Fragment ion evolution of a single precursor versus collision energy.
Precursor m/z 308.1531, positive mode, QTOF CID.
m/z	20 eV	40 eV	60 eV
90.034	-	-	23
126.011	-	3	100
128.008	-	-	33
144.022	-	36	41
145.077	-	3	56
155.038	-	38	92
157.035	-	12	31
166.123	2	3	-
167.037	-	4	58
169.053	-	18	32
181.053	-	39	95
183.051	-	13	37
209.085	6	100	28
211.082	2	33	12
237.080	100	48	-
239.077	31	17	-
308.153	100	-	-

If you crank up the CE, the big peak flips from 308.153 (C16H23ClN3O+) to 126.011 (C6H5ClN+).
ADDUCT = [M+H]+
FRAGMENTS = 237.080 C12H14ClN2O+, 209.085 C11H14ClN2+, 181.053 C9H10ClN2+, 169.053 C8H10ClN2+, 167.037 C8H8ClN2+, 155.038 C7H8ClN2+, 145.077 C9H9N2+, 126.011 C6H5ClN+
FORMULA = C16H22ClN3O
SMILES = Cc1ccnc(N2CCCC(C(=O)NCC3CC3)C2)c1Cl
